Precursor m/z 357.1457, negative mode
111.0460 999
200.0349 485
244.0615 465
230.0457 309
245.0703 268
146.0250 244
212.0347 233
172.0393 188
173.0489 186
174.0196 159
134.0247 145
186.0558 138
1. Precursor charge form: [M-H]-
2. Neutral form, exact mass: 358.1529
3. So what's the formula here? C19H22N2O5
4. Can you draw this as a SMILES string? COCc1ccc(C(=O)Nc2cccc(OCC(=O)N3CCCC3)c2)o1
5. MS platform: Bruker timsTOF Pro 2
6. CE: 40 eV
7. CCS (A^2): 192.5
